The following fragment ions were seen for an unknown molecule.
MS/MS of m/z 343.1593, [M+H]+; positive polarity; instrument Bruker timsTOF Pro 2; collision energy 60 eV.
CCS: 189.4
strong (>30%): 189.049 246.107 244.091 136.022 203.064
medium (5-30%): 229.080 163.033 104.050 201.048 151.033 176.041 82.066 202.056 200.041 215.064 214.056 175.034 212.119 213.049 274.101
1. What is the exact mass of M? 342.1514
2. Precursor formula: C18H23N4OS+
3. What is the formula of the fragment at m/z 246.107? C13H16N3S+
4. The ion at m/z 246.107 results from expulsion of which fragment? C5H7NO
5. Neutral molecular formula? C18H22N4OS
6. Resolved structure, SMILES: NC1(C(=O)N2CCC(c3nc(-c4ccncc4)cs3)CC2)CCC1
